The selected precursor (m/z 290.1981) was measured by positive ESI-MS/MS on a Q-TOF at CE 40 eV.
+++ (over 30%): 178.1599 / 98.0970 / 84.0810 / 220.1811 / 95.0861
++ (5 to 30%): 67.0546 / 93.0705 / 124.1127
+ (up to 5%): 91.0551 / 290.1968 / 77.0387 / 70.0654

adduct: [M+H]+
candidate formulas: C15H23N5O (+1.9 ppm), C12H24FN5O2 (-2.0 ppm), C10H23F4N5 (+6.4 ppm), C14H27NO5 (+6.6 ppm), C12H27N5OS (-9.7 ppm); 8 CHNOPSFCl formulas within 10 ppm
formula: C15H23N5O
diagnostic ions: 84.0810 = tetrahydropyridinium (piperidine type)
smiles: NC(=O)c1ncn(C2CCCN(CC3CC=CCC3)C2)n1
